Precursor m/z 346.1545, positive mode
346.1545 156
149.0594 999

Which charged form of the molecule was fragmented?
[M+H]+
Neutral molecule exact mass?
345.1477
Formula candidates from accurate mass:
C13H23N5O4S (+0.4 ppm), C21H19N3O2 (-1.5 ppm), C12H25ClFN3O5 (+1.6 ppm), C15H24ClF4NO (-3.0 ppm), C10H21F2N5O6 (+3.6 ppm); 30 CHNOPSFCl formulas within 5 ppm
Suggest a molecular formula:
C21H19N3O2
Composition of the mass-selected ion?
C21H20N3O2+
Formula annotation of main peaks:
149.0594 C9H9O2+
Does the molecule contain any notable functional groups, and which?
amide, benzene ring, pyridine
What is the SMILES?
CCOc1ccc(C(=O)NN=C(c2ccccc2)c2ccccn2)cc1
What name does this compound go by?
4-ethoxy-N'-[phenyl(2-pyridinyl)methylene]benzohydrazide
Instrument:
Orbitrap ID-X
Collision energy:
NCE 20
